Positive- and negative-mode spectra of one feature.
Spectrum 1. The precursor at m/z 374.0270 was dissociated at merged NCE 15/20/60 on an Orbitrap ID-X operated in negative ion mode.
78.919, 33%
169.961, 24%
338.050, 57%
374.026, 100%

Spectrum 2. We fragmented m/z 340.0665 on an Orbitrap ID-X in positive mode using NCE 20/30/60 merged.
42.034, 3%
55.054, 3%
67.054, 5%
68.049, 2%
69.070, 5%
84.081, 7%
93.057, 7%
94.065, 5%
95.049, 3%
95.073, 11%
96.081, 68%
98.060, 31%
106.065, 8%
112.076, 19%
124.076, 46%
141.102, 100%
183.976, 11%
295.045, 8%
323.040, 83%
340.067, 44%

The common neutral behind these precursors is 339.0576 from 374.0270 as [M+Cl]-, 339.0592 from 340.0665 as [M+H]+.
Formula	C14H18BrN3O2
Fragments	from the [M+Cl]- precursor, 338.050 C14H17BrN3O2-; 169.961 C6H5BrN-; 78.919 Br-
Smiles	NC(=O)C1CCN(CC(=O)Nc2ccc(Br)cc2)CC1
